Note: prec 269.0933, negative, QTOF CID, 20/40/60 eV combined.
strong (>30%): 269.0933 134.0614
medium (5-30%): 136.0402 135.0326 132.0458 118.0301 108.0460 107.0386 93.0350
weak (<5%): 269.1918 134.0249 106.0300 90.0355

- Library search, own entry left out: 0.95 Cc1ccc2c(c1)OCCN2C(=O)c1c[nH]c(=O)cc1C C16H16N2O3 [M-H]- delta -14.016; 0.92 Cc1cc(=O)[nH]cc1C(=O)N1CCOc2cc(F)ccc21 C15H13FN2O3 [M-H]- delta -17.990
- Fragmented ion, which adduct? [M-H]-
- Formulas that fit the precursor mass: C15H14N2O3 (+0.5 ppm), C9H20Cl2N4O (-3.1 ppm), C9H15N6O2P (+4.3 ppm); 29 CHNOPSFCl formulas within 10 ppm
- Neutral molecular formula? C15H14N2O3
- Which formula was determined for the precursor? C15H13N2O3-
- In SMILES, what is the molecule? N1(C(=O)c2c[nH]c(=O)cc2C)CCOc2ccccc21
